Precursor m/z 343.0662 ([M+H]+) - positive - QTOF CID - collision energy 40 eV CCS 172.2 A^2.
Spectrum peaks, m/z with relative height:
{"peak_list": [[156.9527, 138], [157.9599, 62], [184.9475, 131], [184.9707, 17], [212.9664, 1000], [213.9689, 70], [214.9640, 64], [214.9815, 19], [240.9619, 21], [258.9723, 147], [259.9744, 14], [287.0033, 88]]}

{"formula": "C14H19BrN2O3", "smiles": "CCOC(=O)CN(C(=O)c1ccncc1Br)C(C)(C)C"}
